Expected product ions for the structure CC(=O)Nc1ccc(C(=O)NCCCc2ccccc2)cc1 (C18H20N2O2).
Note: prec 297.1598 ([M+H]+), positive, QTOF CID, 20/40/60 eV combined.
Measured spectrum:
Less abundant [5-30%]:
92.050 [C6H6N+], 94.065 [C6H8N+], 121.029, 136.076 [C8H10NO+]
Abundant [>30%]:
162.055 [C9H8NO2+], 120.045 [C7H6NO+], 297.160 [C18H21N2O2+], 91.055 [C7H7+]
Collision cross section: 171.6
